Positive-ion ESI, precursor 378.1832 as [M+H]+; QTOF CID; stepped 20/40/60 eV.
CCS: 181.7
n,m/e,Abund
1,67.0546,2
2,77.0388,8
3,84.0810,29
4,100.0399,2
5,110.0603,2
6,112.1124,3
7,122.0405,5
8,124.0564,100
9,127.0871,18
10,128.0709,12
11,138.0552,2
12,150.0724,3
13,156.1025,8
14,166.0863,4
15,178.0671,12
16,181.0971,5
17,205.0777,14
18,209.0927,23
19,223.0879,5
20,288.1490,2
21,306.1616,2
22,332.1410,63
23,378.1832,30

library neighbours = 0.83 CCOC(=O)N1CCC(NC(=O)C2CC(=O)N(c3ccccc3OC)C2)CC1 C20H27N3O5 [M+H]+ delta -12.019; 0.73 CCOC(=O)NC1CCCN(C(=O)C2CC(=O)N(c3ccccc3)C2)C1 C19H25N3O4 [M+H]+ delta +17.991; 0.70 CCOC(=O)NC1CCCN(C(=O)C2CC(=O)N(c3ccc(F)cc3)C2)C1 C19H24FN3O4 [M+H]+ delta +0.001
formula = C19H24FN3O4
fragments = 332.1410 C17H19FN3O3+, 205.0777 C11H10FN2O+, 178.0671 C10H9FNO+, 128.0709 C6H10NO2+, 127.0871 C6H11N2O+, 124.0564 C7H7FN+, 84.0810 C5H10N+, 77.0388 C6H5+
neutral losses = C2H6O (ethanol) to 332.1410
diagnostic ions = 84.0810 = tetrahydropyridinium (piperidine type), 77.0388 = phenyl
smiles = CCOC(=O)N1CCC(NC(=O)C2CC(=O)N(c3ccccc3F)C2)CC1
